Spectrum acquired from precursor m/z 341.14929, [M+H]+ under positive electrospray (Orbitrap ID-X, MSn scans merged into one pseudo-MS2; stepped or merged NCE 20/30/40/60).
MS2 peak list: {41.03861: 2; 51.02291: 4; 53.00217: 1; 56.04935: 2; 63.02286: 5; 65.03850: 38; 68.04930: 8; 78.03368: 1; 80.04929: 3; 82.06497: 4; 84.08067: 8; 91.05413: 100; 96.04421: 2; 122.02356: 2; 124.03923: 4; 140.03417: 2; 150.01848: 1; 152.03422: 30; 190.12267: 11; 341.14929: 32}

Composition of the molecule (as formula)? C19H20N2O4. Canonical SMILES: O=C(O)c1cncc(C(=O)N2CCC(COCc3ccccc3)C2)c1.
